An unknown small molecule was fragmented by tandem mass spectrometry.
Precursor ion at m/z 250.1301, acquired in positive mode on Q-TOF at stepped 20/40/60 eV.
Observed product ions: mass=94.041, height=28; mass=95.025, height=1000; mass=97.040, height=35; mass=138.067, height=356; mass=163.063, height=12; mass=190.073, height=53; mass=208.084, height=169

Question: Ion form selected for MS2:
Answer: [M+H]+
Question: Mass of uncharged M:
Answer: 249.1226
Question: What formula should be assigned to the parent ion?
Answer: C11H16N5O2+
Question: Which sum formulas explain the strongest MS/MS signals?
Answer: 208.084 C8H10N5O2+, 190.073 C8H8N5O+, 138.067 C6H8N3O+, 97.040 C4H5N2O+, 95.025 C4H3N2O+
Question: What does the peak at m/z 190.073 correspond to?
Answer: C8H8N5O+
Question: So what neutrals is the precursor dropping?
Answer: C3H6 (propene) to 208.084
Question: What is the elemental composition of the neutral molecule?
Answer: C11H15N5O2
Question: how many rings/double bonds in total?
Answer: 7
Question: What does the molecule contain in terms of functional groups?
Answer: amide; pyrazole
Question: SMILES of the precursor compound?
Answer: CC(NC(=O)c1ccnn1C(C)C)c1ncon1
